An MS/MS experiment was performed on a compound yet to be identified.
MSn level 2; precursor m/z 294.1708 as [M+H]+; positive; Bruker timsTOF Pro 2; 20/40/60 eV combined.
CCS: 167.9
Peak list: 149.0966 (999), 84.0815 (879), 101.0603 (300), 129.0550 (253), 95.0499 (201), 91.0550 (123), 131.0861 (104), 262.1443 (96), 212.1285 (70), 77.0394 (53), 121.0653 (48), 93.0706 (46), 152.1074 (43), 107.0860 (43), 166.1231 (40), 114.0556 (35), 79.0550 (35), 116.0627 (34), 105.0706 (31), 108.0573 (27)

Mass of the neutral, [M+H]+ basis: 294.1708 - 1.0073 = 293.1635 Da
Filtering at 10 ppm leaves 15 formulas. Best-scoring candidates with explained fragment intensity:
C16H23NO4 +2.8 ppm, 100%
C14H20FN5O -5.7 ppm, 78%
C16H24ClN3 -8.0 ppm, 70%
C9H20FN7O3 +8.0 ppm, 93%
The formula C16H23NO4 best accounts for the observed fragments, at +2.8 ppm and RDBE 6.
Going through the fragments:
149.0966 C10H13O+, loss of C6H11NO3
131.0861 C10H11+, loss of C6H13NO4
129.0550 C6H9O3+, loss of C10H15NO
101.0603 C5H9O2+, loss of C11H15NO2
95.0499 C6H7O+, loss of C10H17NO3
91.0550 C7H7+, loss of C9H17NO4
84.0815 C5H10N+, loss of C11H14O4; tetrahydropyridinium (piperidine type)
What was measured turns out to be COC(=O)CCCC(=O)N1CCCCC1c1ccc(C)o1, i.e. C16H23NO4.
